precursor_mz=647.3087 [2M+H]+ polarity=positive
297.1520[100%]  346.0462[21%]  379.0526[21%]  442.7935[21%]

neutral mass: 323.1495
formula: C16H17N7O
instrument: Bruker timsTOF Pro 2
collision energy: 60 eV
ccs: 239.9
